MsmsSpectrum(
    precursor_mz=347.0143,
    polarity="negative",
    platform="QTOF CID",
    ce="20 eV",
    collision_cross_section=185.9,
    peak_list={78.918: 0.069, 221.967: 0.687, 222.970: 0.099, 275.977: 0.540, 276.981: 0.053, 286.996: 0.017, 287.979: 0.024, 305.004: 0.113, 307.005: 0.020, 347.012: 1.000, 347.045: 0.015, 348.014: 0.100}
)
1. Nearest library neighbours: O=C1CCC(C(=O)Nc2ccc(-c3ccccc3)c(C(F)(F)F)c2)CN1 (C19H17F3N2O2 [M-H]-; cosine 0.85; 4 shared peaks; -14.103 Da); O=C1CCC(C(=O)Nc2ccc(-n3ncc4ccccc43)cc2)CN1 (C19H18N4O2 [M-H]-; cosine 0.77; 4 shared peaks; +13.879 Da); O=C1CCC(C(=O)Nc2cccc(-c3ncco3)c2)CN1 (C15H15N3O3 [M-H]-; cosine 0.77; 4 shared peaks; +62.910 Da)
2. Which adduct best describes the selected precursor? [M-H]-
3. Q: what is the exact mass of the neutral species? 348.0222
4. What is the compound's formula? C14H13BrN4O2
5. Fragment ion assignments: 305.004 C12H10BrN4O-, 275.977 C11H7BrN3O-, 221.967 C8H5BrN3-, 78.918 Br-
6. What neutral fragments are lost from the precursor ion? C2H2O (ketene) to 305.004
7. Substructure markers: 78.918 = bromide
8. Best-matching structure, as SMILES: CC(=O)N1CC(C(=O)Nc2ccc3cc(Br)cnc3n2)C1
